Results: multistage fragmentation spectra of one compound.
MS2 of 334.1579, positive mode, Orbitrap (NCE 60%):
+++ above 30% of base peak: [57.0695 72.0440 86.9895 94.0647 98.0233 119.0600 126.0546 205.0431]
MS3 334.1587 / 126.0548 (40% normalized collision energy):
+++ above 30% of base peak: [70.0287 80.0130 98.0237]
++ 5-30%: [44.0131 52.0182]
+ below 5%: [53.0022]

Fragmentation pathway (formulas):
C17H24N3O2S+, minus C11H16N2S gives C6H8NO2+
- Precursor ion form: [M+H]+
- Candidate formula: C17H23N3O2S
- Output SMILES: CCCCN1C(=O)C(CC(=O)NCC)SC1=Nc1ccccc1
